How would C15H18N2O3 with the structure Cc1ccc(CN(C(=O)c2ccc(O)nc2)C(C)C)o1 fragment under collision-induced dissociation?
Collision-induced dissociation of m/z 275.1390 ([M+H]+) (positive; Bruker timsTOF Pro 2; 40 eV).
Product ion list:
M/Z	INTENSITY	assignment
78.0343	17	C5H4N+
94.0291	7	C5H4NO+
95.0496	100	C6H7O+
106.0293	6	C6H4NO+
109.0290	3
110.0606	18	C6H8NO+
112.0762	3	C6H10NO+
121.0401	21	C6H5N2O+
122.0240	38	C6H4NO2+
124.0396	25	C6H6NO2+
134.0604	5	C8H8NO+
135.0444	11
139.0505	70	C6H7N2O2+
152.1071	5	C9H14NO+
162.0554	4	C9H8NO2+
164.0583	3	C8H8N2O2+
165.0660	10	C8H9N2O2+
181.0975	32	C9H13N2O2+
